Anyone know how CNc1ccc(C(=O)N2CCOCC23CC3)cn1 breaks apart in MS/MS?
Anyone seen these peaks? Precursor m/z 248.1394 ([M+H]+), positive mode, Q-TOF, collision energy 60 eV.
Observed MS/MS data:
strong (>30%): 107.060 [C6H7N2+] 108.068 [C6H8N2+] 80.050 [C5H6N+] 78.034 [C5H4N+]
medium (5-30%): 121.040 [C6H5N2O+] 91.042 [C6H5N+] 77.038 [C6H5+] 135.055 [C7H7N2O+] 117.058 147.056 [C8H7N2O+] 94.053 [C5H6N2+] 162.066 [C8H8N3O+]
Ion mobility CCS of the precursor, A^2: 161.2
